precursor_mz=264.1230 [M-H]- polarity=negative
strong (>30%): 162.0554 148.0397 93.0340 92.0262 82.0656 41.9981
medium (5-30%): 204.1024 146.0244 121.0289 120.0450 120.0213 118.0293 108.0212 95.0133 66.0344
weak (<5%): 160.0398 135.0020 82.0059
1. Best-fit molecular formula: C14H19NO4
2. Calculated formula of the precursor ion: C14H18NO4-
3. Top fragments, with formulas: 162.0554 C9H8NO2-, 148.0397 C8H6NO2-, 93.0340 C6H5O-, 92.0262 C6H4O-, 41.9981 CNO-
4. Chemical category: Organic acids and derivatives > Carboxylic acids and derivatives > Amino acids, peptides, and analogues
5. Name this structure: (2R)-2-[(4-methoxyphenyl)formamido]-4-methylpentanoic acid
6. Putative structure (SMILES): COc1ccc(C(=O)NC(CC(C)C)C(=O)O)cc1
7. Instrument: Orbitrap ID-X
8. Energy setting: NCE 60
